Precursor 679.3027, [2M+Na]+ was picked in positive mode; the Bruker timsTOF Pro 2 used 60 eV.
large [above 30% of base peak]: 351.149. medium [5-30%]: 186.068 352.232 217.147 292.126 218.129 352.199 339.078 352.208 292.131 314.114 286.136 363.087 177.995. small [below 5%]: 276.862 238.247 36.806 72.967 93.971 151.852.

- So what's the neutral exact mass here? 328.1569
- Predicted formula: C14H24N4O3S
- Write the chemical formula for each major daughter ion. 218.129 C12H16N3O+
- Which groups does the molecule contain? amide, sulfonamide, pyrazole
- Candidate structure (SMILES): C1CCCCC1C(C)N(C)C(=O)Cn1cc(S(N)(=O)=O)cn1
